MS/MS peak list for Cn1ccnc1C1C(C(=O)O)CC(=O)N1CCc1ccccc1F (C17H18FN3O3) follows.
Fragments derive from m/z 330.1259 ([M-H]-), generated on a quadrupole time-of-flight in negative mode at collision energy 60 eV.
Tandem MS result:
106.0540	100	C6H6N2-
81.0469	50
82.0311	28
116.0503	7	C8H6N-
116.0546	7
160.0543	6
117.0452	5	C7H5N2-
105.0456	5	C6H5N2-
82.0284	4	C4H4NO-
80.0391	3
